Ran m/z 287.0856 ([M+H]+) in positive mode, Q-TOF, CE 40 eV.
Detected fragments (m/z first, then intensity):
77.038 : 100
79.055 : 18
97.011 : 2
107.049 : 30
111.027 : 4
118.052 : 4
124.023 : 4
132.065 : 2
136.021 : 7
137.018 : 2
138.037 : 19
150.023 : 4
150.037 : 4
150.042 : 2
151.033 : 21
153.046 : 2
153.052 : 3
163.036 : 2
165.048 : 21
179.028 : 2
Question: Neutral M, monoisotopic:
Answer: 286.0776
Question: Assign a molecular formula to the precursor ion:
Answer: C15H15N2O2S+
Question: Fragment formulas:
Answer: 165.048 C8H9N2S+, 151.033 C7H7N2S+, 138.037 C7H8NS+, 136.021 C7H6NS+, 124.023 C6H6NS+, 107.049 C7H7O+, 79.055 C6H7+, 77.038 C6H5+
Question: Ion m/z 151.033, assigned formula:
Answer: C7H7N2S+
Question: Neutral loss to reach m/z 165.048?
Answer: C7H6O2
Question: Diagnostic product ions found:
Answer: 77.038 = phenyl
Question: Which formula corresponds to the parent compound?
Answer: C15H14N2O2S
Question: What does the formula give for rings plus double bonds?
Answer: 10
Question: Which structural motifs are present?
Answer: amide; nitrile; benzene ring; thiophene
Question: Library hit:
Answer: N-(3-cyano-4,5-dimethylthiophen-2-yl)-2-phenoxyacetamide
Question: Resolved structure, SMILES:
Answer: Cc1sc(NC(=O)COc2ccccc2)c(C#N)c1C
